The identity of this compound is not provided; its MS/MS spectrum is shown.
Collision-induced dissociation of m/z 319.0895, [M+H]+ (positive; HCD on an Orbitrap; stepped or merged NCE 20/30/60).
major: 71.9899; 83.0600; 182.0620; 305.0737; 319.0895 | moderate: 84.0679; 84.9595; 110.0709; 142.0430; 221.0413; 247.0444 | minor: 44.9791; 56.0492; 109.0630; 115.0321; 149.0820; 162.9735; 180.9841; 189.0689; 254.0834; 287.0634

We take [M+H]+, so the intact neutral weighs 319.0895 - 1.0073 = 318.0822 Da.
Formula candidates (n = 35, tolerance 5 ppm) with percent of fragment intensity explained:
C9H12F2N8OS -0.2 ppm, 96%
C11H18N4O3S2 +0.6 ppm, 98%
C9H20FN2O5PS +2.4 ppm, 94%
Fragment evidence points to C11H18N4O3S2; deviation +0.6 ppm, 5 rings plus double bonds.
Product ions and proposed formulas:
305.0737 C10H17N4O3S2+, loss of CH2
182.0620 C7H10N4S+, loss of C4H9O3S
142.0430 C5H8N3S+, loss of C6H11NO3S
83.0600 C4H7N2+, loss of C7H12N2O3S2
71.9899 C2H2NS+, loss of C9H17N3O3S
Here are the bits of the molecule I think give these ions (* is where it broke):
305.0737 *OCc1nsc(N2CCN(S(=O)(=O)C3CC3)CC2)n1
182.0620 *Cc1nsc(N2CCN(*)CC2)n1
83.0600 *N1CCN(*)CC1
Top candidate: 1-(cyclopropanesulfonyl)-4-[3-(methoxymethyl)-1,2,4-thiadiazol-5-yl]piperazine, C11H18N4O3S2, SMILES COCc1nsc(N2CCN(S(=O)(=O)C3CC3)CC2)n1
